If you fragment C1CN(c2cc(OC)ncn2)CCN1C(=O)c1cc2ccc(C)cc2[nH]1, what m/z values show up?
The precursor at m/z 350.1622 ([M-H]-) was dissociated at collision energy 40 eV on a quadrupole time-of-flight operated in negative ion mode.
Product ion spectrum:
109.029 18
124.051 29 C5H6N3O-
125.036 7
130.066 100 C9H8N-
193.109 5 C9H13N4O-
199.088 21 C12H11N2O-
208.088 3 C13H10N3-
223.076 3
Ion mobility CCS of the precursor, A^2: 195.1
